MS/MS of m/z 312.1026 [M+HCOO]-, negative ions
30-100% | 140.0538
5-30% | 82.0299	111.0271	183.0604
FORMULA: C12H17N3O2S
FRAGMENTS: 183.0604 C8H11N2OS-; 140.0538 C7H10NS-; 111.0271 C6H7S-
SMILES: CCc1ccc(CNC(=O)NC2CNC(=O)C2)s1
INSTRUMENT: Bruker timsTOF Pro 2
COLLISION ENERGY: 40 eV
CCS: 238.2
